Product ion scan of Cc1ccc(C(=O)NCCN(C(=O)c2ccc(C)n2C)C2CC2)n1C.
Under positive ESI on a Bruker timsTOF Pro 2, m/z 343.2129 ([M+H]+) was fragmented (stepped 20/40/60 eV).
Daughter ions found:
mz,intensity
122.0606,100
248.1398,7
94.0655,6
204.1501,5
